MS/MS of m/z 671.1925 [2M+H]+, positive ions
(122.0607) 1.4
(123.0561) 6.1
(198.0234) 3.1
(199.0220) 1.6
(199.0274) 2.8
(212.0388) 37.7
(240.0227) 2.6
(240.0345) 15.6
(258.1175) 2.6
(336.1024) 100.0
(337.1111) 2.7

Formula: C15H17N3O4S
Smiles: Cc1cc(C(=O)N2CCOc3ccc(S(C)(=O)=O)cc32)n(C)n1
Instrument: Bruker timsTOF Pro 2
Collision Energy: 60 eV
Ccs: 237.0
